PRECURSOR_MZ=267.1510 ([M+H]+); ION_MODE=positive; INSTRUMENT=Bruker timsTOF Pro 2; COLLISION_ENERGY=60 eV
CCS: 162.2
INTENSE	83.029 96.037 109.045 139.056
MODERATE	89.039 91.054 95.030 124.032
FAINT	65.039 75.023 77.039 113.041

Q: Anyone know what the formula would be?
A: C14H19FN2O2
Q: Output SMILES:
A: COc1cc(F)cc(CNC(=O)NCCC2CC2)c1
Q: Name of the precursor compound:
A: 3-(2-cyclopropylethyl)-1-[(3-fluoro-5-methoxyphenyl)methyl]urea
